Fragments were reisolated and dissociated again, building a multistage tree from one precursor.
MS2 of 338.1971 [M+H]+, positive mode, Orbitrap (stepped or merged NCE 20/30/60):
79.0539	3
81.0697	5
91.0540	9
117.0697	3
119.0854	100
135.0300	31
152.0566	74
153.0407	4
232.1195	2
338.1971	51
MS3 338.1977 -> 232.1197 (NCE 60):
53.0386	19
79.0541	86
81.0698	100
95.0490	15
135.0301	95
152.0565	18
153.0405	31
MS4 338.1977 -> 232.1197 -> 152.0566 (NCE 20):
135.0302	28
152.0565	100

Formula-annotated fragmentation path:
C19H24N5O+ -(C8H10)-> C11H14N5O+ -(C6H8)-> C5H6N5O+
Question: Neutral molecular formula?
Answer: C19H23N5O
Question: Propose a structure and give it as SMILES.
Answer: Cc1ccc(C2(CNc3nc4[nH]ncc4c(=O)[nH]3)CCCC2)c(C)c1
Question: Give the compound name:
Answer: 6-({[1-(2,4-dimethylphenyl)cyclopentyl]methyl}amino)-1H,4H,7H-pyrazolo[3,4-d]pyrimidin-4-one
